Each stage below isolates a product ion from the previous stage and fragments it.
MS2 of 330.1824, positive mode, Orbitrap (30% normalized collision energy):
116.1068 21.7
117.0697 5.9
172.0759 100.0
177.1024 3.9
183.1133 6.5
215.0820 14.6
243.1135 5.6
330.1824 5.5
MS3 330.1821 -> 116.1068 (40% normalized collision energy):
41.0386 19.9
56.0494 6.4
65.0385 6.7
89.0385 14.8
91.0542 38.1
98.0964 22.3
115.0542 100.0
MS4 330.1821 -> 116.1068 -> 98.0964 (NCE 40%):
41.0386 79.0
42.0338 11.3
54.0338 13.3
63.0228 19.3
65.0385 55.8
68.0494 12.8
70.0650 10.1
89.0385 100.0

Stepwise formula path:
C18H24N3O3+ -(C12H10N2O2)-> C6H14NO+ -(H2O)-> C6H12N+
1. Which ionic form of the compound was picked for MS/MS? [M+H]+
2. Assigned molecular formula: C18H23N3O3
3. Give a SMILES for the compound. CC1CN(C(=O)NC(C)c2ncc(-c3ccccc3)o2)CC(C)O1
